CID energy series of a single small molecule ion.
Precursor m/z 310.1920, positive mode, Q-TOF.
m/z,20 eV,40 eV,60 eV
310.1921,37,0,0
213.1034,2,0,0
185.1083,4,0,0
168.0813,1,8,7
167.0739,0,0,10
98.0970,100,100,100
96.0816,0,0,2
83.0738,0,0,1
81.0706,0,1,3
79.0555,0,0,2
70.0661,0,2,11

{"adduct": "[M+H]+", "formula": "C19H23N3O", "smiles": "CC1(C(=O)NCc2cccc(-c3ccccn3)c2)CCCCN1"}
